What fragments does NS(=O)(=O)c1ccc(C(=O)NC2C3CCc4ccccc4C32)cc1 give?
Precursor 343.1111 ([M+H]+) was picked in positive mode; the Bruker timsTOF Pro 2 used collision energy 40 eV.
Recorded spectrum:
115.0543 (6.9%)
120.0449 (15.0%)
121.0289 (21.8%)
127.0551 (11.7%)
128.0623 (81.8%)
138.9849 (5.0%)
143.0858 (100.0%)
184.0069 (89.0%)
